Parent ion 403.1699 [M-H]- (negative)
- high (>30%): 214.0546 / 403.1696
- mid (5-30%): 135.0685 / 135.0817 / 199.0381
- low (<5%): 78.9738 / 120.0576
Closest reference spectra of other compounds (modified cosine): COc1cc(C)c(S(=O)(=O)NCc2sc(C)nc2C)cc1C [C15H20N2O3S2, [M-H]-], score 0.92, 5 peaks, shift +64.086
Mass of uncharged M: 404.1770
Candidate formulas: C21H28N2O4S (+0.5 ppm), C19H30FO6P (+1.9 ppm), C15H34Cl2N4O2S (-1.9 ppm), C19H25FN6OS (-5.6 ppm); 124 CHNOPSFCl formulas within 10 ppm
Write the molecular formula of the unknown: C21H28N2O4S
Which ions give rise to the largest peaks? 214.0546 C9H12NO3S-, 135.0817 C9H11O-
Please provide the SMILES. COc1cc(C)c(S(=O)(=O)NCc2ccccc2CN2CCC(O)C2)c(C)c1
What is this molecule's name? N-({2-[(3-hydroxypyrrolidin-1-yl)methyl]phenyl}methyl)-4-methoxy-2,6-dimethylbenzene-1-sulfonamide
Instrument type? Bruker timsTOF Pro 2
Which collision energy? 20/40/60 eV combined
CCS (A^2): 196.4
